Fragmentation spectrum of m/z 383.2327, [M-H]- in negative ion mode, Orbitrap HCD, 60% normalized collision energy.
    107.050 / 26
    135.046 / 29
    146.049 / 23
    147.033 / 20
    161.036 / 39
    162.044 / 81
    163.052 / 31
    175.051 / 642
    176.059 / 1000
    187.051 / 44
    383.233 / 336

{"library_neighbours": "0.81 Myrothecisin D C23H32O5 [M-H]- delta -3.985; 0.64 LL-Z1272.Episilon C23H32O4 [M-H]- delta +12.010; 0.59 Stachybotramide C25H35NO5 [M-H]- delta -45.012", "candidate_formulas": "C19H36F3O2P (-1.4 ppm), C16H37N2O6P (+2.7 ppm), C23H32N2O3 (-3.4 ppm), C14H34FN6O3P (-3.7 ppm); 20 CHNOPSFCl formulas within 5 ppm", "formula": "C23H32N2O3", "fragments": "176.059 C9H8N2O2-, 175.051 C9H7N2O2-, 162.044 C8H6N2O2-", "class": "Isoindoles and derivatives / Isoindoles", "smiles": "CC1(C)C(O)CCC2(C)C1CCC(C)C21Cc2c(O)cc3c(c2O1)C(N)=NC3"}
